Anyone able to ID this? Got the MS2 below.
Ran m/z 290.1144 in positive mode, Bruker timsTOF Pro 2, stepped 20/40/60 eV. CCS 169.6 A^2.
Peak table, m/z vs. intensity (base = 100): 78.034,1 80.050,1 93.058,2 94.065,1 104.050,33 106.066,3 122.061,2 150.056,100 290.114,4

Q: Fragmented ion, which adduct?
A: [M+H]+
Q: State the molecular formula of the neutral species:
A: C14H15N3O4
Q: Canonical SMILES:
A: Cc1noc(C)c1C(=O)NC(Cc1ccncc1)C(=O)O
